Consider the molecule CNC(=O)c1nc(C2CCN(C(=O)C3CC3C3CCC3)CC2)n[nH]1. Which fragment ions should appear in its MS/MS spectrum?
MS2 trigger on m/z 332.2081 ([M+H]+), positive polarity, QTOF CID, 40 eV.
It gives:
77.039: 0.023 C6H5+, 79.055: 0.039 C6H7+, 95.086: 0.085 C7H11+, 123.092: 0.092, 179.094: 0.551 C8H11N4O+, 192.125: 0.029 C9H14N5+, 208.120: 0.046 C9H14N5O+, 210.136: 1.000 C9H16N5O+
CCS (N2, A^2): 176.8
